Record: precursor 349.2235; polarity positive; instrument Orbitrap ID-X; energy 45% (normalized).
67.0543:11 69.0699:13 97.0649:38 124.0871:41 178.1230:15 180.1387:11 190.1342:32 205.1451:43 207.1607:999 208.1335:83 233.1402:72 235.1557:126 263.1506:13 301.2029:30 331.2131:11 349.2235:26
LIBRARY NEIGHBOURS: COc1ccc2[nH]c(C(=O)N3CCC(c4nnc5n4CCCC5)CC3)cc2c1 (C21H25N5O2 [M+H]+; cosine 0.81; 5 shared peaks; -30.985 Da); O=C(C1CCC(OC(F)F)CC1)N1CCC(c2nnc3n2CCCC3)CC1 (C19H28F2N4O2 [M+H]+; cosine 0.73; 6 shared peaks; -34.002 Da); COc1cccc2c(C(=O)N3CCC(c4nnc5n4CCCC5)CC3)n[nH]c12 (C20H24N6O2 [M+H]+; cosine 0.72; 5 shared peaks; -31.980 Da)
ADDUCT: [M+H]+
FORMULA: C18H28N4O3
FRAGMENTS: 235.1557 C12H19N4O+; 208.1335 C12H18NO2+; 207.1607 C11H19N4+
SMILES: O=C(C(O)C1CCOCC1)N1CCC(c2nnc3n2CCCC3)CC1
